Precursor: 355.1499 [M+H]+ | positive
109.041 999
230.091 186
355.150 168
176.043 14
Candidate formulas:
C15H17F3N6O (+2.9 ppm), C18H16F2N6 (+6.1 ppm), C12H18N8O5 (+7.4 ppm); 75 CHNOPSFCl formulas within 10 ppm
Formula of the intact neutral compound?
C15H17F3N6O
MS2 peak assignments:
230.091 C10H11F3N3+, 109.041 C5H5N2O+
Which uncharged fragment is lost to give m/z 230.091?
C5H7N3O
Proposed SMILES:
Cn1cc(C(=O)NC2CCN(c3nccc(C(F)(F)F)n3)CC2)cn1
Known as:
1-methyl-N-{1-[4-(trifluoromethyl)pyrimidin-2-yl]piperidin-4-yl}-1H-pyrazole-4-carboxamide
Which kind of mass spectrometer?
Bruker timsTOF Pro 2
Energy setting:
20 eV
Collision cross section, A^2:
181.2
